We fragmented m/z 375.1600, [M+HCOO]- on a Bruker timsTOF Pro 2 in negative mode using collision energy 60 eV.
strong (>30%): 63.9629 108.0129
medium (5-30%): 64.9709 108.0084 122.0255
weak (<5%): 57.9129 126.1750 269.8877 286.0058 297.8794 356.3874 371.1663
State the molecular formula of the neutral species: C15H26N2O4S
Report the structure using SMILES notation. CCC(CC)(CC)NC(=O)c1cc(S(=O)(=O)N(C)C)oc1C
